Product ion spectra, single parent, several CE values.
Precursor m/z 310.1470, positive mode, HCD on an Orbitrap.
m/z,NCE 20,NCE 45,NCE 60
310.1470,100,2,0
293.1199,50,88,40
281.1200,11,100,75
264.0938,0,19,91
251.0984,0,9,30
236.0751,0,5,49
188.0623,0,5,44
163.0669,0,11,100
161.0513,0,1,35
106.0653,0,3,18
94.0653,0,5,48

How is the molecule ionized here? [M+H]+
Formula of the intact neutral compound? C17H16FN5
Report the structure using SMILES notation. c1cc(Nc2ncc(F)c(Nc3ccccc3)n2)ccc1CN
